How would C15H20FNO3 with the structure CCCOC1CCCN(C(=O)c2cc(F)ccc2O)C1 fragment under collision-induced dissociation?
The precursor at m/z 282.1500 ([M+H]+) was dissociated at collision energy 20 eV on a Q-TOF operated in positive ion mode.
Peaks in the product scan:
- >30%: 84.081 [C5H10N+]
- 5-30%: 282.151 [C15H21FNO3+] 222.093 [C12H13FNO2+] 144.139 [C8H18NO+] 139.019 [C7H4FO2+]
CCS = 161.7
